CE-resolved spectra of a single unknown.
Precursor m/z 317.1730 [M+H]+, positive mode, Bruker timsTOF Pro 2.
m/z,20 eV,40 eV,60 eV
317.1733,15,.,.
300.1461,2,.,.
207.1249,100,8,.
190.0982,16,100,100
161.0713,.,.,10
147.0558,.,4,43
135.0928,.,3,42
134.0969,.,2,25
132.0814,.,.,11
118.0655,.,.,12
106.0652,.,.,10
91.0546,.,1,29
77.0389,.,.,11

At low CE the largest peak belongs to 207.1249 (C10H15N4O+); by high CE, 190.0982 (C10H12N3O+) is largest.
So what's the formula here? C15H20N6O2. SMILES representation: NC(=O)c1cc(C2CCCN(Cc3nc(C4CC4)no3)C2)n[nH]1.
